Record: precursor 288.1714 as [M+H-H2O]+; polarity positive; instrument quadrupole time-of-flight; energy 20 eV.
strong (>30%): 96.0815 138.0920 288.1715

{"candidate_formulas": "C13H24FN3O4 (-1.3 ppm), C16H23N3O3 (+2.4 ppm), C11H24ClN7O (+5.2 ppm), C11H23F4N3O2 (+6.7 ppm); 15 CHNOPSFCl formulas within 10 ppm", "formula": "C16H23N3O3", "smiles": "O=c1oc2ccccc2n1CCCN1CCN(CCO)CC1", "name": "3-{3-[4-(2-hydroxyethyl)piperazin-1-yl]propyl}-2,3-dihydro-1,3-benzoxazol-2-one"}
